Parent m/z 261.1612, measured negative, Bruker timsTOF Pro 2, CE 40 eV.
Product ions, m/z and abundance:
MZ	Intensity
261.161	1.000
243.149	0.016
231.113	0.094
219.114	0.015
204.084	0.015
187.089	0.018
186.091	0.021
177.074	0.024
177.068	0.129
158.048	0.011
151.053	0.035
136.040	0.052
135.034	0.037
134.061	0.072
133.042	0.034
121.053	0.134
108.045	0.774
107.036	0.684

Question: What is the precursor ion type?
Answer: [M-H]-
Question: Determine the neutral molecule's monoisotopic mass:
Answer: 262.1681
Question: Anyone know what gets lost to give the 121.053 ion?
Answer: C8H14NO
Question: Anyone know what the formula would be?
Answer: C15H22N2O2
Question: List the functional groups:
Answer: amide; phenol; pyridine
Question: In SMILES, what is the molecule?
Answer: C(C)C1CCCCCN1C(=O)c1cncc(C)c1O
